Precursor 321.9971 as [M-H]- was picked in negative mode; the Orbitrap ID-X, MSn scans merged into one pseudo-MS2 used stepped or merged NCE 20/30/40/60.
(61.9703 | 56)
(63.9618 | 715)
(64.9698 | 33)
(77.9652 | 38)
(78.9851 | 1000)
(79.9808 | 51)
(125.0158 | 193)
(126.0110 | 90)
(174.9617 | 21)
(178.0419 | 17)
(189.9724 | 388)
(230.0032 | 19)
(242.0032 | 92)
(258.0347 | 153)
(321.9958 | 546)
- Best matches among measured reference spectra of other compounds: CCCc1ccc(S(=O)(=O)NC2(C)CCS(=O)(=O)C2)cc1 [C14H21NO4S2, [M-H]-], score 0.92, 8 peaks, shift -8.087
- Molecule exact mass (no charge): 323.0053
- Candidate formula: C11H14ClNO4S2
- Fragment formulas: 189.9724 C6H5ClNO2S-, 78.9851 CH3O2S-, 63.9618 O2S-
- SMILES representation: C1CC(C)(NS(=O)(=O)c2ccc(Cl)cc2)CS1(=O)=O
